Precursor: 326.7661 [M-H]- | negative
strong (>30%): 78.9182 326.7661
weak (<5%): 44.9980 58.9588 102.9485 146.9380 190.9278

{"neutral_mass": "327.7734", "formula": "C6H3Br3O", "precursor_ion": "C6H2Br3O-", "fragments": "78.9182 Br-", "groups": "phenol, benzene ring, aryl bromide", "name": "2,4,6-tribromophenol", "smiles": "Oc1c(Br)cc(Br)cc1Br", "instrument": "Orbitrap ID-X, MSn scans merged into one pseudo-MS2", "collision_energy": "merged NCE 20/40/45/60"}
